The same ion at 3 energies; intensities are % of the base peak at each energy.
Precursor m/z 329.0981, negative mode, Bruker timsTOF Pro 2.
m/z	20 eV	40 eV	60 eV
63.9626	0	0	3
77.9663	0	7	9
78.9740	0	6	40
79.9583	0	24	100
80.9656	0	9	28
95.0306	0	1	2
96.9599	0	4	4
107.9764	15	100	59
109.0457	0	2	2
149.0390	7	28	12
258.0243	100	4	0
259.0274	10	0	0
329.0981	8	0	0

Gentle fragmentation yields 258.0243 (C10H9FNO4S-) as the main ion, while stronger fragmentation makes 79.9583 (O3S-) the main ion.
Q: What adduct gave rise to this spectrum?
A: [M-H]-
Q: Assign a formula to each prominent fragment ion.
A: 258.0243 C10H9FNO4S-; 149.0390 C4H9N2O2S-; 79.9583 O3S-; 78.9740 HNO2S-
Q: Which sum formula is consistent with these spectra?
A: C14H19FN2O4S
Q: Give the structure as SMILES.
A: O=C(O)C(CNS(=O)(=O)N1CCCC1)Cc1cccc(F)c1
